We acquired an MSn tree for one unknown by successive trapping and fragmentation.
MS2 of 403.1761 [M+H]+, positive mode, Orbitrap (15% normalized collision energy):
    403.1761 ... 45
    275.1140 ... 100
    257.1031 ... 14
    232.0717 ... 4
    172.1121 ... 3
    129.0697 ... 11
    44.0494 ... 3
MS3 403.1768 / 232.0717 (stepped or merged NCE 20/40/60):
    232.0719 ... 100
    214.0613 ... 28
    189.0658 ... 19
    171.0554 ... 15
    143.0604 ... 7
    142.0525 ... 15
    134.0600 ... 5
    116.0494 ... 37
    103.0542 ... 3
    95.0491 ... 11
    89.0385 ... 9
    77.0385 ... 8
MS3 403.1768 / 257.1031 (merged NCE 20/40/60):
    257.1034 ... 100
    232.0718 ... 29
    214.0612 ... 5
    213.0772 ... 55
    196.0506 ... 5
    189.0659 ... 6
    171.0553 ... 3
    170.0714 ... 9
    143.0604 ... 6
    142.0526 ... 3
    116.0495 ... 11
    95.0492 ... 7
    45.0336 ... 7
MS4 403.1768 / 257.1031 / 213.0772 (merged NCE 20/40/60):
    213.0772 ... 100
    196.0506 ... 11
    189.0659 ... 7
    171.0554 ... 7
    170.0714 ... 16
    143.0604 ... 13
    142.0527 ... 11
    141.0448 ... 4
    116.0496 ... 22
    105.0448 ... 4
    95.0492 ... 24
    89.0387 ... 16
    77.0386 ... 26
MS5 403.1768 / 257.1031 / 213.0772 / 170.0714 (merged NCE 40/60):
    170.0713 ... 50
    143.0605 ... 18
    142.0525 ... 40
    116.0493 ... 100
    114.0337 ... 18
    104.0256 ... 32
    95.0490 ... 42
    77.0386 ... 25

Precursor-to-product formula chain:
C23H23N4O3+, minus C12H13N gives C11H10N3O3+
C23H23N4O3+, minus C10H10O gives C13H13N4O2+, minus C2H4O gives C11H9N4O+, minus CHNO gives C10H8N3+
Proposed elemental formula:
C23H22N4O3
Which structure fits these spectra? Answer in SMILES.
c1ccccc1-n1nc(C(=O)N2CCOC3(CCc4ccccc43)C2)cc1C(N)=O
